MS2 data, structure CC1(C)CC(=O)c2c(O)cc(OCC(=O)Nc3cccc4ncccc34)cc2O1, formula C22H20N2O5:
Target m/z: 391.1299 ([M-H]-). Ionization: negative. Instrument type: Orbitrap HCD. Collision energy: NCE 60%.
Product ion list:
{207.0645, 100} <C11H11O4->
{165.0543, 2} <C9H9O3->
{163.0751, 7} <C10H11O2->
{161.0596, 2} <C10H9O2->
{151.0025, 7} <C7H3O4->
{144.0443, 3}
{125.0234, 6} <C6H5O3->
{121.0649, 4} <C8H9O->
{107.0129, 3} <C6H3O2->
